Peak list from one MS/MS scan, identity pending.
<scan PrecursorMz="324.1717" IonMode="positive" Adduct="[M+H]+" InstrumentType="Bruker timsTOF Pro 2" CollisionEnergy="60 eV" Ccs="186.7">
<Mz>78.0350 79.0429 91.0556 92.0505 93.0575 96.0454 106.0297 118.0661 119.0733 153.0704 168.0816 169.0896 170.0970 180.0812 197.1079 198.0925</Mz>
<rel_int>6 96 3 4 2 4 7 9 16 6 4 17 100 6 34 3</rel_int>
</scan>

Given [M+H]+, one obtains M = 324.1717 - 1.0073 = 323.1644 Da.
Formula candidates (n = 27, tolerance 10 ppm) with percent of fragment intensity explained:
C19H21N3O2 +3.2 ppm, 100%
C14H19F2N7 -8.0 ppm, 97%
C12H18FN9O +8.0 ppm, 100%
Equal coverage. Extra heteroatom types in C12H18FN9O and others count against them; C19H21N3O2 stands (+3.2 ppm, RDBE 11).
What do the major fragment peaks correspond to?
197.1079 C13H13N2+, loss of C6H9NO2
170.0970 C12H12N+, loss of C7H10N2O2
169.0896 C12H11N+, loss of C7H11N2O2
119.0733 C8H9N+, loss of C11H13N2O2
79.0429 C5H5N+, loss of C14H17N2O2
Pieces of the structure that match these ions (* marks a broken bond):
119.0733 *NC(*)Cc1ccccc1
79.0429 *c1ccncc1
The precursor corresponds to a C19H21N3O2 species with structure O=C(NC(Cc1ccccc1)C(=O)N1CCCC1)c1ccncc1.
